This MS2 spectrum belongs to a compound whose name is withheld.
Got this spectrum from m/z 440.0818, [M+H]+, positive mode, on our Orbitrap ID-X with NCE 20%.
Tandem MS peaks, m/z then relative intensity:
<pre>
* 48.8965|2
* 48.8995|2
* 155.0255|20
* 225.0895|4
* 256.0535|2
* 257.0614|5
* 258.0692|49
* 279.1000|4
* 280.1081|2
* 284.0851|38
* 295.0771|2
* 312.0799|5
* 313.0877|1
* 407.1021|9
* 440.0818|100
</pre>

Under [M+H]+, neutral M equals 440.0818 - 1.0073 = 439.0745 Da.
The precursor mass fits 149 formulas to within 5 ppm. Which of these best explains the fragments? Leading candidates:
C12H18FN7O6S2 +0.3 ppm, 97%
C18H16F3N5OS2 -0.7 ppm, 97%
C17H19Cl2N7OS -0.8 ppm, 97%
C22H18ClN3O3S -2.8 ppm, 97%
Tie-break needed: C22H18ClN3O3S = C12H18FN7O6S2 on fragment coverage. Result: C22H18ClN3O3S (-2.8 ppm, RDBE 15).
Fragment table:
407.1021 C22H18ClN3O3+, loss of HS
312.0799 C16H14N3O2S+, loss of C6H5ClO
284.0851 C15H14N3OS+, loss of C7H5ClO2
258.0692 C13H12N3OS+, loss of C9H7ClO2
155.0255 C8H8ClO+, loss of C14H11N3O2S
Matched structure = 2-(3-chlorophenoxy)-N-(6-methyl-5-oxo-5,6-dihydropyrido[2,3-b][1,5]benzothiazepin-9-yl)propanamide, C22H18ClN3O3S, CC(Oc1cccc(Cl)c1)C(=O)Nc1ccc2c(c1)Sc1ncccc1C(=O)N2C
